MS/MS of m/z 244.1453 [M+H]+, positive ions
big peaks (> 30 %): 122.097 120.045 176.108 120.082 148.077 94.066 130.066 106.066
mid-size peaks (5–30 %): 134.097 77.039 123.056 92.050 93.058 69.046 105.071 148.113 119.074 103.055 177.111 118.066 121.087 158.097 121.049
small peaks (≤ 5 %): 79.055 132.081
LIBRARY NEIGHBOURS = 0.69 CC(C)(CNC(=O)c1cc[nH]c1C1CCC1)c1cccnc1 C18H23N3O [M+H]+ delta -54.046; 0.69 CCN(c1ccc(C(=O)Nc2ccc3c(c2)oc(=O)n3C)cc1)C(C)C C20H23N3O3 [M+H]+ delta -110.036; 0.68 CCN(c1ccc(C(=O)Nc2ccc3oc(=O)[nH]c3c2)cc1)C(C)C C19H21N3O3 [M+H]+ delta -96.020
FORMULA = C14H17N3O
DIAGNOSTIC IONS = 77.039 = phenyl
RDBE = 8
GROUPS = amide; benzene ring; pyrazole
SMILES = CCN(C(=O)CCn1cccn1)c1ccccc1
INSTRUMENT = Bruker timsTOF Pro 2
COLLISION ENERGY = 40 eV
CCS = 155.0
